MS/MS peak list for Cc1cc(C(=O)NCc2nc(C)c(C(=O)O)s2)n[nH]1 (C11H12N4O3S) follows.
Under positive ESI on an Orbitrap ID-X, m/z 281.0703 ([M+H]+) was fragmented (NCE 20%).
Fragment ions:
  156.0114 999
  281.0705 857
  127.0502 481
  264.0438 276
  263.0598 263
  109.0397 255
  155.0273 209
  173.0382 126
